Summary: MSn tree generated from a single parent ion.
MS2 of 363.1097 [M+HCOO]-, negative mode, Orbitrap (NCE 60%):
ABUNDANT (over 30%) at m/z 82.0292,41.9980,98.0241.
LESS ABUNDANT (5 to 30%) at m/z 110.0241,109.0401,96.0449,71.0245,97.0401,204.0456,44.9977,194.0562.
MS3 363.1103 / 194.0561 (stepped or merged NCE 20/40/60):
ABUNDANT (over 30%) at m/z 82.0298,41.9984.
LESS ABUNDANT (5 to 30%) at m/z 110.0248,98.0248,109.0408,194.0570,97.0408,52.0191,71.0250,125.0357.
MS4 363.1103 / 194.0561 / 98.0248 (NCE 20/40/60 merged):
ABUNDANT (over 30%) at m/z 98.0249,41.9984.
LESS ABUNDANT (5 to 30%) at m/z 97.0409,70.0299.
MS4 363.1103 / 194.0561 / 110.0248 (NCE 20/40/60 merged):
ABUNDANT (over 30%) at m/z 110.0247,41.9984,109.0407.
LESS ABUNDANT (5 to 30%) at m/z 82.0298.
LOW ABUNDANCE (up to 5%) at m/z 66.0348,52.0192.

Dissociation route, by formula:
C16H16FN4O5-, minus C8H8FNO2 gives C8H8N3O3-, minus C4H4N2O gives C4H4NO2-
C16H16FN4O5-, minus C8H8FNO2 gives C8H8N3O3-, minus C3H4N2O gives C5H4NO2-
Molecular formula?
C15H15FN4O3
Structure, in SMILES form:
n1c(C)noc1CNC(=O)C1CC(=O)N(c2ccc(F)cc2)C1
